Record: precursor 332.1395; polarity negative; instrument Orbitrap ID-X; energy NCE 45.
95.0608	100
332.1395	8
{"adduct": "[M-H]-", "neutral_mass": "333.1477", "formula": "C20H19N3O2", "precursor_ion": "C20H18N3O2-", "groups": "amide; benzene ring; pyrazole", "smiles": "Cc1cccc(C(=O)Nc2ccc(C(=O)n3nc(C)cc3C)cc2)c1"}
